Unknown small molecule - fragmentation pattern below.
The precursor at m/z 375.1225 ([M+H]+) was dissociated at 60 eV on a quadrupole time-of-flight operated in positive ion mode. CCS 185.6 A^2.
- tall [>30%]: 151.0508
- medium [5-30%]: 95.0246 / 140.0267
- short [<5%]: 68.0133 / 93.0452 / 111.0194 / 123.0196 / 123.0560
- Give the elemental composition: C18H19ClN4O3
- Molecular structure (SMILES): CN(C(=O)c1cc2n(n1)CCCO2)C1CCN(c2ccccc2Cl)C1=O
